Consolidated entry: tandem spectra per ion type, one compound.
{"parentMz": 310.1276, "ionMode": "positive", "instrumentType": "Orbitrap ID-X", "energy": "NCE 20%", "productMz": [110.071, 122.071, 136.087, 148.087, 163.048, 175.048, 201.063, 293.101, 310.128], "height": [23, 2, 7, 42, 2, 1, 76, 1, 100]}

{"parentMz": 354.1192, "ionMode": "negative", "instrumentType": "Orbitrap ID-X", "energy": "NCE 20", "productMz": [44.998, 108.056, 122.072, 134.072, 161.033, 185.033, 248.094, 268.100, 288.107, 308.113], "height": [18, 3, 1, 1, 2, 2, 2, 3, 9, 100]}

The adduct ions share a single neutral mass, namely 309.1203 from 310.1276 as [M+H]+, 309.1210 from 354.1192 as [M+HCOO]-.
formula: C14H14F3N5
fragments: from the [M+H]+ precursor, 201.063 C9H8F3N2+, 148.087 C8H10N3+, 136.087 C7H10N3+, 110.071 C5H8N3+
smiles: Cc1cc(NC2CN(c3cc(C(F)(F)F)ccn3)C2)ncn1
